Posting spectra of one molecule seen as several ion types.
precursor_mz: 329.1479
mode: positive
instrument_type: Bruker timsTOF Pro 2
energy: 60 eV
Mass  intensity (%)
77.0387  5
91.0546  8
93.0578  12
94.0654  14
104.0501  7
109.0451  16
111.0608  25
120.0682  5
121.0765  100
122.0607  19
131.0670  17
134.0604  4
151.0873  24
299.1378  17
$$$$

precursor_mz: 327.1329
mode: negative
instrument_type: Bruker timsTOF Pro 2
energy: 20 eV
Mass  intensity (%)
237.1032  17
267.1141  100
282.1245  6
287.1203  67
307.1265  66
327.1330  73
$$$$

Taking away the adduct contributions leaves 328.1406 from 329.1479 as [M+H]+; 328.1402 from 327.1329 as [M-H]-.
formula	C16H19F3N2O2
fragments	from the [M-H]- precursor, 307.1265 C16H17F2N2O2-, 287.1203 C16H16FN2O2-, 267.1141 C16H15N2O2-
smiles	O=C(Nc1cnc2c(c1)COCC2)C1CCCCC1C(F)(F)F
